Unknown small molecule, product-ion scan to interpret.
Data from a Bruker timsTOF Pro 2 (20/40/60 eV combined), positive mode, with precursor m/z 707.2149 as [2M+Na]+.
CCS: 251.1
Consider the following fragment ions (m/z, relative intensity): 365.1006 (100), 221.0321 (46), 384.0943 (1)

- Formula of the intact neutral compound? C20H14N4O2
- In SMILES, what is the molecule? [nH]1c(-c2ccccn2)ccc(C(=O)Nc2cccc3cccnc23)c1=O
